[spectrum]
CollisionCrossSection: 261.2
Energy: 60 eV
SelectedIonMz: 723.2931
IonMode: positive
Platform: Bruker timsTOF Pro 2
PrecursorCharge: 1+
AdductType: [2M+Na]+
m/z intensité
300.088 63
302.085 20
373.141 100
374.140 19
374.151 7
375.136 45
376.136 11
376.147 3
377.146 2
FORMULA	C17H23ClN4O2
